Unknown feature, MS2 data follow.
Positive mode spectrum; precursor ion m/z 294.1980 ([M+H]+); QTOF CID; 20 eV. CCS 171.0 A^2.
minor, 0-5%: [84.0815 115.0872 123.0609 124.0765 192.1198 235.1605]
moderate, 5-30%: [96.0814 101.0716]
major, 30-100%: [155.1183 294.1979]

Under [M+H]+, neutral M equals 294.1980 - 1.0073 = 293.1907 Da.
9 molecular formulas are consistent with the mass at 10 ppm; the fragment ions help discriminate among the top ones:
C16H24FN3O +1.3 ppm, 100%
C13H25F2N3O2 -2.6 ppm, 95%
C11H27N5O2S +7.4 ppm, 95%
On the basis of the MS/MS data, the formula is C16H24FN3O (+1.3 ppm; 6 rings and double bonds).
Identify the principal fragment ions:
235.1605 C14H20FN2+, loss of C2H5NO
155.1183 C8H15N2O+, loss of C8H10FN
123.0609 C8H8F+, loss of C8H17N3O
101.0716 C4H9N2O+, loss of C12H16FN
96.0814 C6H10N+, loss of C10H15FN2O
The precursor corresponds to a C16H24FN3O species with structure CNC(=O)CN1CCC(NCc2ccc(C)c(F)c2)CC1.
